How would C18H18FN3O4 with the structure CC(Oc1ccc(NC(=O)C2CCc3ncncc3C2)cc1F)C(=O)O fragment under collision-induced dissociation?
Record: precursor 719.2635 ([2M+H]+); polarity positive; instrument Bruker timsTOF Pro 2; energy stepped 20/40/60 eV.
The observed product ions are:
133.077 0.09 C8H9N2+ | 161.072 0.04 | 360.135 1.00 C18H19FN3O4+
Collision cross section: 247.9
